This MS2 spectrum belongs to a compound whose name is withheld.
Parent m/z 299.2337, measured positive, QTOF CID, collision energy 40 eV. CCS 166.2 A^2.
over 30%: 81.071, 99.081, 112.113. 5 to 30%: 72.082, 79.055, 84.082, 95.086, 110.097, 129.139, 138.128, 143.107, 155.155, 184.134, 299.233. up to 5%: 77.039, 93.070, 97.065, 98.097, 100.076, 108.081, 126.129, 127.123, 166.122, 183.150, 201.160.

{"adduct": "[M+H]+", "formula": "C16H30N2O3", "smiles": "CC(OCC1CCCCO1)C(=O)N1CCCC(C(C)N)C1", "name": "1-[3-(1-aminoethyl)piperidin-1-yl]-2-[(oxan-2-yl)methoxy]propan-1-one"}
